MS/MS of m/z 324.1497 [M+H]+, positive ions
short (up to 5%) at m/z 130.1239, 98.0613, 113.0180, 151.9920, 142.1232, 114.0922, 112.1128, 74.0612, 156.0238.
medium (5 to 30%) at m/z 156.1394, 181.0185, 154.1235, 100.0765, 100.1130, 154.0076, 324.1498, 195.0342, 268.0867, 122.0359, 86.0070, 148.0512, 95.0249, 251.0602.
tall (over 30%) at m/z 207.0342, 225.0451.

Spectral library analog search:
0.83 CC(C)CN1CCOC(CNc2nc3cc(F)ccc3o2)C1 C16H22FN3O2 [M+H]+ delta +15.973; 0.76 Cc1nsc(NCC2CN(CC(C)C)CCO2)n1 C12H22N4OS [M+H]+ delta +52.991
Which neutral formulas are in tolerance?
C11H19F6N3O (-2.5 ppm), C14H21N5O2S (+2.6 ppm), C10H21N5O7 (-5.2 ppm), C7H21F3N7O2P (-6.9 ppm); 37 CHNOPSFCl formulas within 10 ppm
Top-ranked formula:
C14H21N5O2S
Q: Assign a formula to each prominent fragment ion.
225.0451 C8H9N4O2S+, 207.0342 C8H7N4OS+, 181.0185 C6H5N4OS+, 156.1394 C9H18NO+, 154.1235 C9H16NO+
Structure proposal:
CC(C)CN1CCOC(CNc2nnc(-c3ccon3)s2)C1
MS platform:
Bruker timsTOF Pro 2
Collision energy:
40 eV
Collision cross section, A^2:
171.9
